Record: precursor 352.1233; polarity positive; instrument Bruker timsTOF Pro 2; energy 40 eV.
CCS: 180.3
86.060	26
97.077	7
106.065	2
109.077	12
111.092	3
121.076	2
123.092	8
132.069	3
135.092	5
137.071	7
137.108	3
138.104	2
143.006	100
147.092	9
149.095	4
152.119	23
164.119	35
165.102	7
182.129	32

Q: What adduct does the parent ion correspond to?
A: [M+H]+
Q: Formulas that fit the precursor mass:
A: C17H19ClFN3O2 (+3.0 ppm), C17H21NO5S (+5.6 ppm), C10H15F6N5O2 (+8.6 ppm); 79 CHNOPSFCl formulas within 10 ppm
Q: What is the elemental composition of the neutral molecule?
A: C17H19ClFN3O2
Q: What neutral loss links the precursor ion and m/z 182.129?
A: C8H4ClFO
Q: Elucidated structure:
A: C1COC(c2cn(C)nc2C)C1NC(=O)Cc1ccc(F)cc1Cl
